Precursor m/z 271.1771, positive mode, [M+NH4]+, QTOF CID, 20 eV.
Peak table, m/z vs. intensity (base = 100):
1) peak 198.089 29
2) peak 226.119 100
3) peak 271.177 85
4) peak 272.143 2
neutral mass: 253.1426
candidate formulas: C9H20FN3O4 (-2.0 ppm), C12H19N3O3 (+2.5 ppm), C10H24NO4P (-4.0 ppm), C7H20ClN7O (+5.9 ppm), C10H16FN7 (-7.3 ppm); 9 CHNOPSFCl formulas within 10 ppm
formula: C12H19N3O3
smiles: COCC1(C(N)=O)CCCN1Cc1ncc(C)o1
name: 2-(methoxymethyl)-1-[(5-methyl-1,3-oxazol-2-yl)methyl]pyrrolidine-2-carboxamide
